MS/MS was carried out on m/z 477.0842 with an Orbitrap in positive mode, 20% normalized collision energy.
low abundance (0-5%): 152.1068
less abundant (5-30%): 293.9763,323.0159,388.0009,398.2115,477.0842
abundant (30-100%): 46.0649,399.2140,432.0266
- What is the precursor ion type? [M+H]+
- What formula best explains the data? C22H25BrN2O3S
- For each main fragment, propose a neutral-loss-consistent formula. 432.0266 C20H19BrNO3S+, 293.9763 C12H9BrNO3+, 46.0649 C2H8N+
- Substructures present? ester, phenol, tertiary amine, thioether, benzene ring, indole, aryl bromide
- Predicted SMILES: CCOC(=O)c1c(CSc2ccccc2)n(C)c2cc(Br)c(O)c(CN(C)C)c12
- Compound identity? Arbidol
